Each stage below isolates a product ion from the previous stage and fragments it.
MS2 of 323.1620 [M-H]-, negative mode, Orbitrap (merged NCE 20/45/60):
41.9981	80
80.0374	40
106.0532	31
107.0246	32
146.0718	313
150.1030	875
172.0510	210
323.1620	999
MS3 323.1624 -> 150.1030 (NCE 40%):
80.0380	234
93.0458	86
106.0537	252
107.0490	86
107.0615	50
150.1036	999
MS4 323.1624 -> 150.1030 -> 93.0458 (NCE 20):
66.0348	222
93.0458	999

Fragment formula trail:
C17H19N6O- -(C9H7N3O)-> C8H12N3- -(C3H7N)-> C5H5N2-
1. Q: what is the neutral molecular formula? C17H20N6O
2. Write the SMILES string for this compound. Cc1cc(NC(=O)N2CCCC(c3cn[nH]c3)C2)cn2ccnc12
